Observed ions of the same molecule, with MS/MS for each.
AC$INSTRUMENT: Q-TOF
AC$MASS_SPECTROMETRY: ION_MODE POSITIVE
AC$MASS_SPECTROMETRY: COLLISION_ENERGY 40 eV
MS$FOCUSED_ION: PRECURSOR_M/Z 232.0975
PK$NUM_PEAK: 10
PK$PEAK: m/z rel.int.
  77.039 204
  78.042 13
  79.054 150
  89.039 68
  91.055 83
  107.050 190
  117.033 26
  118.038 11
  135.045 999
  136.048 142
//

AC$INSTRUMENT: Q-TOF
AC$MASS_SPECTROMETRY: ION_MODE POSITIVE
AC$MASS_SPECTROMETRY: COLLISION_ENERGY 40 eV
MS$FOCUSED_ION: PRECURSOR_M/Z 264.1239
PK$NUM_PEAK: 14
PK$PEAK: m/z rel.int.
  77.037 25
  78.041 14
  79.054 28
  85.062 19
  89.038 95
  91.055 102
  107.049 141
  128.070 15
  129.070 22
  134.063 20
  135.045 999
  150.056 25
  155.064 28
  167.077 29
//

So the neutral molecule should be 263.1164 from 232.0975 as [M+H-CH3OH]+; 263.1166 from 264.1239 as [M+H]+.
{"formula": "C14H17NO4", "fragments": "from the [M+H-CH3OH]+ precursor, 135.045 C8H7O2+; 107.050 C7H7O+; 91.055 C7H7+; 79.054 C6H7+; 77.039 C6H5+", "smiles": "C1(C(OC)C(=O)NCc2cccc(C(=O)O)c2)CC1"}
